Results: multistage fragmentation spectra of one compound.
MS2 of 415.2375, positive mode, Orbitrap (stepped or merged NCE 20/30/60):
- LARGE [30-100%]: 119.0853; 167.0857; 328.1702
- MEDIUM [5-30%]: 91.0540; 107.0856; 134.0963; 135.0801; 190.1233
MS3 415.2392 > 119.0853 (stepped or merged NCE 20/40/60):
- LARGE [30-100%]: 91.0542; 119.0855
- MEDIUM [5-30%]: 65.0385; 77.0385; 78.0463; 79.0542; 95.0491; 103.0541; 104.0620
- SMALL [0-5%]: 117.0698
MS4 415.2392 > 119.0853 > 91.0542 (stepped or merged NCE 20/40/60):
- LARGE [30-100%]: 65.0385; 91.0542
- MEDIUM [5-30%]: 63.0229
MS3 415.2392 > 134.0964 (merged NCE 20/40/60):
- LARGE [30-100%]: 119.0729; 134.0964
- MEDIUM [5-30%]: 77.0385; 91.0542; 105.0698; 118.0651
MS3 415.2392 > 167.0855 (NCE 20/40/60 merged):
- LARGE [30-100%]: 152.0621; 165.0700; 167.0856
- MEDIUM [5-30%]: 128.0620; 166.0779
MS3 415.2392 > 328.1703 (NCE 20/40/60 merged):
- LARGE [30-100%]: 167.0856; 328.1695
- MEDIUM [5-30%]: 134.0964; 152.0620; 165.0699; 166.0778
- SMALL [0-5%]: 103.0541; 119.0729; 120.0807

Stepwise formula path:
C27H31N2O2+ -(C18H20N2O2)-> C9H11+ -(C2H4)-> C7H7+
C27H31N2O2+ -(C18H19NO2)-> C9H12N+
C27H31N2O2+ -(C14H20N2O2)-> C13H11+
C27H31N2O2+ -(C4H9NO)-> C23H22NO+
ADDUCT	[M+H]+
FORMULA	C27H30N2O2
SMILES	CN(C(=O)C(c1ccccc1)c1ccccc1)C(CN1CCC(O)C1)c1ccccc1
NAME	Asimadoline
